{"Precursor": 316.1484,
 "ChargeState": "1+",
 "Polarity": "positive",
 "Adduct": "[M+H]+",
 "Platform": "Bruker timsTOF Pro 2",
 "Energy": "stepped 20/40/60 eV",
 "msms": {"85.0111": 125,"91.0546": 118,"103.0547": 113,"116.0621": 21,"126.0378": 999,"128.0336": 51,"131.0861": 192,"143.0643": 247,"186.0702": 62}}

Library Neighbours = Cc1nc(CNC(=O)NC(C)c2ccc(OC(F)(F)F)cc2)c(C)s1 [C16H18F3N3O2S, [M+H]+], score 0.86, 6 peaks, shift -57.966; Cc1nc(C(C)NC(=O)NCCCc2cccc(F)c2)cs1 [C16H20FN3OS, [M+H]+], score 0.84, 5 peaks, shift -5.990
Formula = C17H21N3OS
Fragments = 143.0643 C6H11N2S+, 131.0861 C10H11+, 126.0378 C6H8NS+
Groups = urea; benzene ring; thiazole
Smiles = Cc1nc(C(C)NC(=O)NC2(c3ccccc3)CCC2)cs1
